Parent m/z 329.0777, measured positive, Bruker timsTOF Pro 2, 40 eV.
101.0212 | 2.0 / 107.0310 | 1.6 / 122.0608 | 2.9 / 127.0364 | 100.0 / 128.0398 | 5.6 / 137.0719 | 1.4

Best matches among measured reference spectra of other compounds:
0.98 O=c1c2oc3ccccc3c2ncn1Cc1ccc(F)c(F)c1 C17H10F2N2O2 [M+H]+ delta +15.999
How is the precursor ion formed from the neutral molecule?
[M+H]+
Calc. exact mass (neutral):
328.0693
Suggest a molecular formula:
C14H14F2N2O3S
Structure, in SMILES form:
COc1cccc(CNS(=O)(=O)Cc2ccc(F)cc2F)n1
